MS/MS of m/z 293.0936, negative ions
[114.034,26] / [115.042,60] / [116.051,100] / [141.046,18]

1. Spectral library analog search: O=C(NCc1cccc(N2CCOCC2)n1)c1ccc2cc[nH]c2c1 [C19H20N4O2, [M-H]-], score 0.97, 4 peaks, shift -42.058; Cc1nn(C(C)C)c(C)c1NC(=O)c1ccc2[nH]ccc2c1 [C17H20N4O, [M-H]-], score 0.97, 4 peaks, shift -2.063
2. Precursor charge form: [M-H]-
3. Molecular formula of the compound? C17H14N2O3
4. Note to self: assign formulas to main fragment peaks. 116.051 C8H6N-; 115.042 C8H5N-; 114.034 C8H4N-
5. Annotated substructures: carboxylic acid; amide; benzene ring; indole
6. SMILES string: O=C(O)c1cccc(CNC(=O)c2ccc3[nH]ccc3c2)c1
7. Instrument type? Bruker timsTOF Pro 2
8. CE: 60 eV
9. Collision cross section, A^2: 180.1
